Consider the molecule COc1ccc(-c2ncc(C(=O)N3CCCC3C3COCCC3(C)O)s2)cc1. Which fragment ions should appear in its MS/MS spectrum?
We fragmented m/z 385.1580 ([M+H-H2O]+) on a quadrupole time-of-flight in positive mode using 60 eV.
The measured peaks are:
above 30% of base peak | 190.033
5-30% | 133.052, 218.026, 252.048
below 5% | 163.022, 175.010, 192.029
Collision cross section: 193.4
